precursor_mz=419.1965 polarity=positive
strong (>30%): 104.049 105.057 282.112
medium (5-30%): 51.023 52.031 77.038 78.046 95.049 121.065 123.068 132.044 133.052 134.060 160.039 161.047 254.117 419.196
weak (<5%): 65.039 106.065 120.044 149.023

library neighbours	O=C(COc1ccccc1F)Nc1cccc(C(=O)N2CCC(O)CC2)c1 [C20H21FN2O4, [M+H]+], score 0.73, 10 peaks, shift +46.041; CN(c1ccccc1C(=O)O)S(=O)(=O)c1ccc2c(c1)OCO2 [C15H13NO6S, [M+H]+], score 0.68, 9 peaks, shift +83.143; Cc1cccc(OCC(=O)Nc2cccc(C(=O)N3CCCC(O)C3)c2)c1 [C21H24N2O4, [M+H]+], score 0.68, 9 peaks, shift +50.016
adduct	[M+H]+
neutral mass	418.1893
candidate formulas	C25H26N2O4 (-0.1 ppm), C22H30ClF3O2 (+1.4 ppm), C18H26N8O2S (-1.7 ppm), C13H29F2N6O5P (-3.1 ppm), C18H31FN4O2S2 (+4.7 ppm); 68 CHNOPSFCl formulas within 5 ppm
formula	C25H26N2O4
smiles	CCOc1ccccc1NC(=O)c1cccc(NC(=O)COc2c(C)cccc2C)c1
instrument	Orbitrap ID-X, MSn scans merged into one pseudo-MS2
collision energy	stepped or merged NCE 20/30/40/60
